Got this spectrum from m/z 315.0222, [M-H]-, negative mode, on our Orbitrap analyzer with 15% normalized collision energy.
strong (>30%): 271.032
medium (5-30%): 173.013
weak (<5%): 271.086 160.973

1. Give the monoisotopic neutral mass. 316.0300
2. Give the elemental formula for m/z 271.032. C9H11N4O2S2-
3. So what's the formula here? C10H12N4O4S2
4. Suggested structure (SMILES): Cc1csc(C(=O)O)c1S(=O)(=O)NCc1nncn1C
